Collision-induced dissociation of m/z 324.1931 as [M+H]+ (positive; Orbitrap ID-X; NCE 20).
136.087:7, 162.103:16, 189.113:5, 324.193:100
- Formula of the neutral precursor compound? C17H21N7
- Assigned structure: Cc1cc(N2CCN(c3ncncc3C)CC2)n2nc(C)cc2n1
